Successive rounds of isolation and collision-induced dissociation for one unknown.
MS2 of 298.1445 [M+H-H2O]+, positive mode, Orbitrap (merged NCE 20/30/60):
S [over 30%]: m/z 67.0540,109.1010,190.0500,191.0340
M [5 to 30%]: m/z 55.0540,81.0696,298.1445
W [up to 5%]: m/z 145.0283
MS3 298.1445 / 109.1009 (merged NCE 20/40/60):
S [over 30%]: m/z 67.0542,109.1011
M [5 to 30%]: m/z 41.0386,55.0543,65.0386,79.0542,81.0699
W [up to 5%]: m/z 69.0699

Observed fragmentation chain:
C18H20NO3+, minus C10H7NO3 gives C8H13+
{"formula": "C18H21NO4", "smiles": "O=C(NCC1(O)CCCCCC1)c1cc2ccccc2oc1=O"}
